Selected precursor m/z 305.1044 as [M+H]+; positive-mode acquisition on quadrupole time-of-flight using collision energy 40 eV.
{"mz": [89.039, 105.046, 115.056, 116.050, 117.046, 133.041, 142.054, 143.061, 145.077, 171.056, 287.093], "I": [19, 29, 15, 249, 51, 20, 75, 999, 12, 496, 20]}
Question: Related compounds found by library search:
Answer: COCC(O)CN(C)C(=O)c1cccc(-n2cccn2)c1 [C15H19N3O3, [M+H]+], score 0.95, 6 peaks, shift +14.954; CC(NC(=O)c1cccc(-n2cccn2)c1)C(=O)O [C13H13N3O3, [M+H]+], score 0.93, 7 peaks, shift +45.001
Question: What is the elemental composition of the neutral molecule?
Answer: C17H12N4O2
Question: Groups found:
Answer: amide; phenol; nitrile; benzene ring; pyrazole
Question: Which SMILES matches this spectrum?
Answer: N#Cc1ccc(O)c(NC(=O)c2cccc(-n3cccn3)c2)c1
